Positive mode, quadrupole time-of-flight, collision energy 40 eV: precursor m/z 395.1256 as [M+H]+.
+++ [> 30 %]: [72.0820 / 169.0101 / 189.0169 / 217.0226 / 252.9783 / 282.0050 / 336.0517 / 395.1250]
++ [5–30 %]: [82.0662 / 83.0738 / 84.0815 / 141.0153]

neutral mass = 394.1174
candidate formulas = C16H21F3N2O4S (+2.3 ppm), C12H20F5N4O3P (-2.5 ppm), C19H18ClF3N4 (+2.8 ppm), C10H20F2N4O10 (+9.1 ppm), C10H20ClN10O3P (+9.5 ppm); 177 CHNOPSFCl formulas within 10 ppm
formula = C16H21F3N2O4S
fragments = 336.0517 C13H13F3NO4S+, 252.9783 C8H4F3O4S+, 72.0820 C4H10N+
smiles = CCN(C)CC1CCN(S(=O)(=O)c2ccc(C(=O)O)c(C(F)(F)F)c2)C1
name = 4-[(3-{[ethyl(methyl)amino]methyl}pyrrolidin-1-yl)sulfonyl]-2-(trifluoromethyl)benzoic acid
